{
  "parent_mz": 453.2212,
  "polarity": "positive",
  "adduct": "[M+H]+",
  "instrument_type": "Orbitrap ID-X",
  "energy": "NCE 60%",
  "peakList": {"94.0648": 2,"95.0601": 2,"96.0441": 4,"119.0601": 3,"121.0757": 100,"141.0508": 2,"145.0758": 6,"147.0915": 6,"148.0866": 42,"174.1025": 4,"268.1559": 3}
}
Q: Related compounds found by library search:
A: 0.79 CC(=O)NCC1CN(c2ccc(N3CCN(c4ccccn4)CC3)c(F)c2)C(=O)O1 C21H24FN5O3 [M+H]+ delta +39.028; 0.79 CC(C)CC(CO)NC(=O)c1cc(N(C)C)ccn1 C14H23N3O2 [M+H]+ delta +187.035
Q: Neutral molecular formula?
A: C24H26F2N6O
Q: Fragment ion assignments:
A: 148.0866 C8H10N3+; 145.0758 C9H9N2+; 121.0757 C7H9N2+
Q: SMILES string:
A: CC(NC(=O)CCc1ccc(F)c(F)c1)c1cncc(N2CCN(c3ccccn3)CC2)n1
